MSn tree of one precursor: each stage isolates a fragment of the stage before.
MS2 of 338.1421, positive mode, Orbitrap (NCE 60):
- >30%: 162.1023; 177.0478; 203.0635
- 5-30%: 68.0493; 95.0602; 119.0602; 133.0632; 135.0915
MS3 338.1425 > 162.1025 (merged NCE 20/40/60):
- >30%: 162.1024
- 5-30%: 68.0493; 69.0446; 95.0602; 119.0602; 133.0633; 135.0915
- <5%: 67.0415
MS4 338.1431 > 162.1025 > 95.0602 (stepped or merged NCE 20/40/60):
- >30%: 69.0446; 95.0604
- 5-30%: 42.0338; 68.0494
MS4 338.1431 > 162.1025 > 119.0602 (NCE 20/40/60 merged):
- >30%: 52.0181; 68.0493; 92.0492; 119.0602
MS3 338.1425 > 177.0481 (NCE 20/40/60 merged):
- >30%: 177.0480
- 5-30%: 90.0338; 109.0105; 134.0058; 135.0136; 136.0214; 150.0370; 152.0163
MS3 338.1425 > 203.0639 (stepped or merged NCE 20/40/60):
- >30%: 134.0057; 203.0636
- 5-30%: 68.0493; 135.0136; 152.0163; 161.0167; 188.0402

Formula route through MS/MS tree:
C18H20N5S+ -(C9H8N2S)-> C9H12N3+ -(C2H5N)-> C7H7N2+
C18H20N5S+ -(C9H11N3)-> C9H9N2S+
C18H20N5S+ -(C7H9N3)-> C11H11N2S+
Question: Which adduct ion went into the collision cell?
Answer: [M+H]+
Question: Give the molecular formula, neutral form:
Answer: C18H19N5S
Question: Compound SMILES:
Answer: c1ccc2c(N3CCN(c4ccnc(C5CC5)n4)CC3)nsc2c1
